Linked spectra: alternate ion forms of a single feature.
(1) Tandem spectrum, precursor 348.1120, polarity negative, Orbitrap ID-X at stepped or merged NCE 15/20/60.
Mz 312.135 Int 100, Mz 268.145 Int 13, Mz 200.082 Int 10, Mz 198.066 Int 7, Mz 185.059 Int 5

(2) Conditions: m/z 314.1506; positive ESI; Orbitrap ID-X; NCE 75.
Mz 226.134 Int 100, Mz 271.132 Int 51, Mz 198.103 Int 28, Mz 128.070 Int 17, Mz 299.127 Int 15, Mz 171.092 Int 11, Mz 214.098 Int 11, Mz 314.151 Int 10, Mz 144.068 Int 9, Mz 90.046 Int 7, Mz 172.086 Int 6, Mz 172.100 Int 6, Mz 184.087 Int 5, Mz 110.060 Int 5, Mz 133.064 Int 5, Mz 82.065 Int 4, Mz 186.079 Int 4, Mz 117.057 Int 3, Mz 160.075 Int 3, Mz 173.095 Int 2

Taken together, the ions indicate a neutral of 313.1426 from 348.1120 as [M+Cl]-, 313.1433 from 314.1506 as [M+H]+.
1. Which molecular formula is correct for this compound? C17H19N3O3
2. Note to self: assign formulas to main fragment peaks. from the [M+H]+ precursor, 299.127 C16H17N3O3+; 226.134 C14H16N3+; 214.098 C12H12N3O+; 198.103 C12H12N3+; 128.070 C6H10NO2+
3. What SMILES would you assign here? COc1ccc(-c2cc(N3CCCC(C(=O)O)C3)ncn2)cc1
